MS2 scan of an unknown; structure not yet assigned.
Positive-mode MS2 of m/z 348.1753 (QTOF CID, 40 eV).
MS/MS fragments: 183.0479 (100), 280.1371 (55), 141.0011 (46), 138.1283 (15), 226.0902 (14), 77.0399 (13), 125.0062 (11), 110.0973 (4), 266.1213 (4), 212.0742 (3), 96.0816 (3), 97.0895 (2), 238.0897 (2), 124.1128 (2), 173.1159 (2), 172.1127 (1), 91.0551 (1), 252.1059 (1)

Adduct [M+H]+ -> M = 348.1753 - 1.0073 = 347.1680 Da
Elemental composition C18H25N3O2S (+3.7 ppm, RDBE 8), picked from 47 formulas within 10 ppm.
Fragment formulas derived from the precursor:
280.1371 C15H22NO2S+, loss of C3H4N2
266.1213 C14H20NO2S+, loss of C4H6N2
226.0902 C11H16NO2S+, loss of C7H10N2
183.0479 C9H11O2S+, loss of C9H15N3
141.0011 C6H5O2S+, loss of C12H21N3
138.1283 C9H16N+, loss of C9H10N2O2S
125.0062 C6H5OS+, loss of C12H21N3O
110.0973 C7H12N+, loss of C11H14N2O2S
77.0399 C6H5+, loss of C12H21N3O2S; phenyl
Substructures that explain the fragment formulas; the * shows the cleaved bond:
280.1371 *CC1CCCCN1CCCS(=O)(=O)c1ccccc1
266.1213 *C1CCCCN1CCCS(=O)(=O)c1ccccc1
226.0902 *CCN(*)CCCS(=O)(=O)c1ccccc1
183.0479 *CCCS(=O)(=O)c1ccccc1
Assigned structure O=S(=O)(CCCN1CCCCC1Cn1cccn1)c1ccccc1; molecular formula C18H25N3O2S.
